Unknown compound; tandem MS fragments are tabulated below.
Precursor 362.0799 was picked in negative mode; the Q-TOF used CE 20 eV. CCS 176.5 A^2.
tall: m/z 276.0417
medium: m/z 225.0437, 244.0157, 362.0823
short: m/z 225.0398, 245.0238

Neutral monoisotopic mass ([M-H]-): 362.0799 + 1.0073 = 363.0872 Da
Taking C18H18ClNO5 from the 116 candidates at 10 ppm (-0.5 ppm error, RDBE 10).
MS2 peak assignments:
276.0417 C14H11ClNO3-, loss of C4H6O2
244.0157 C13H7ClNO2-, loss of C5H10O3
225.0437 C13H7NO3-, loss of C5H10ClO2
Rough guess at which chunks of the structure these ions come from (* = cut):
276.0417 *Oc1ccc(NC(=O)c2c(Cl)cccc2OC)cc1
Annotated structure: 4-[4-(2-chloro-6-methoxybenzamido)phenoxy]butanoic acid (C18H18ClNO5), COc1cccc(Cl)c1C(=O)Nc1ccc(OCCCC(=O)O)cc1
Closely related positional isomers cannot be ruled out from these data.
